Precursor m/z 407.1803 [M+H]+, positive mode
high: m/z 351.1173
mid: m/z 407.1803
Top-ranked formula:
C19H21F3N6O
Main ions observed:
351.1173 C15H14F3N6O+
Q: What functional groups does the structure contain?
amide; pyridine; pyrazole; trifluoromethyl
Give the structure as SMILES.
Cc1cc(C)n(-c2ccc(NC(=O)c3cnn(C(C)(C)C)c3C(F)(F)F)cn2)n1
Which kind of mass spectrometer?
Orbitrap ID-X
Collision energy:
NCE 20
